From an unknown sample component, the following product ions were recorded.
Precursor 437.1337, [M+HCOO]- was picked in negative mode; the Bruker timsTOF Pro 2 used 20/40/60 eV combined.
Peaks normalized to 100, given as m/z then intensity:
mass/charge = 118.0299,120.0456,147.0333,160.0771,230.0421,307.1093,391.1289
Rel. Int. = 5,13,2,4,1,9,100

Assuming [M+HCOO]-, subtracting the adduct gives 437.1337 - 44.9982 = 392.1355 Da for the neutral.
149 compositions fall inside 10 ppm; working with C20H19F3N2O3 (+1.8 ppm; RDBE 11).
Proposed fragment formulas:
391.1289 C20H18F3N2O3-, loss of formic acid from the adduct (CH2O2)
307.1093 C18H15N2O3-, loss of C3H5F3O2
160.0771 C10H10NO-, loss of C11H10F3NO4
120.0456 C7H6NO-, loss of C14H14F3NO4
118.0299 C7H4NO-, loss of C14H16F3NO4
Fragment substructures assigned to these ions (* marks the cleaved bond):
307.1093 *Oc1ccc(CNC(=O)c2cccc(N3CCCC3=O)c2)cc1
160.0771 *c1cccc(N2CCCC2=O)c1
118.0299 *NC(=O)c1cccc(*)c1
Identified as O=C(NCc1ccc(OCC(F)(F)F)cc1)c1cccc(N2CCCC2=O)c1 (molecular formula C20H19F3N2O3).
